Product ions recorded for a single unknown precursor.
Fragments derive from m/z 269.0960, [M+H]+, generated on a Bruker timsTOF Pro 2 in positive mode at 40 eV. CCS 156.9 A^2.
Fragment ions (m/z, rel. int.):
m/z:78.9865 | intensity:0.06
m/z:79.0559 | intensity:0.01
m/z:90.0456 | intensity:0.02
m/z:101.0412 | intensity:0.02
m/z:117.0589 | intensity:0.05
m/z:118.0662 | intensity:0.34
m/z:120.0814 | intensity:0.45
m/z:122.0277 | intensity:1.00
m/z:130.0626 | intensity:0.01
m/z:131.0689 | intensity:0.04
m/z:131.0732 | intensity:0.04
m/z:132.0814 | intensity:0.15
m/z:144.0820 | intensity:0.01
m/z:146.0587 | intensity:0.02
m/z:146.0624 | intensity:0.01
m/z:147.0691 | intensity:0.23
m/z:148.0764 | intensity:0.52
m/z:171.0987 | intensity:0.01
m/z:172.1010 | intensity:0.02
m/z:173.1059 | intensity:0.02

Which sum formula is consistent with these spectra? C12H16N2O3S. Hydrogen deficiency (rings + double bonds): 6. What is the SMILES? CN(CC(=O)N1CCc2ccccc21)S(C)(=O)=O. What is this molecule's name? N-[2-(2,3-dihydro-1H-indol-1-yl)-2-oxoethyl]-N-methylmethanesulfonamide.
